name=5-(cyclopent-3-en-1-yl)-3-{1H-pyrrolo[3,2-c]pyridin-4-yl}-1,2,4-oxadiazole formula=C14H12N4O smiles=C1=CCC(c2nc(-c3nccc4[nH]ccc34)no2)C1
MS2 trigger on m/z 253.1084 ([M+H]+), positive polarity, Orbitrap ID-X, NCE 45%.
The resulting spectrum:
65.0383 4 C5H5+
67.0540 100 C5H7+
135.0552 14 C7H7N2O+
159.0666 50 C8H7N4+
160.0506 4
253.1092 4 C14H13N4O+
